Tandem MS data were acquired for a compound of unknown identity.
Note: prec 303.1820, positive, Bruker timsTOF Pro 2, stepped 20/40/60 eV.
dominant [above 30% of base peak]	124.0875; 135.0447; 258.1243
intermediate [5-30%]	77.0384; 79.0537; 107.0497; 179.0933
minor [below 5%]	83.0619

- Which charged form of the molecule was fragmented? [M+H]+
- Neutral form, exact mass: 302.1743
- Formula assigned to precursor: C16H23N4O2+
- What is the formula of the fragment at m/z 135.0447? C8H7O2+
- Which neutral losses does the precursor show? C2H7N (dimethylamine or ethylamine) to 258.1243
- Key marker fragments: 77.0384 = phenyl
- Provide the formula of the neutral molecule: C16H22N4O2
- In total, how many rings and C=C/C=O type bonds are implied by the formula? 8
- Annotated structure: Cc1ccc(C(=O)NCC(c2cnn(C)c2)N(C)C)c(O)c1
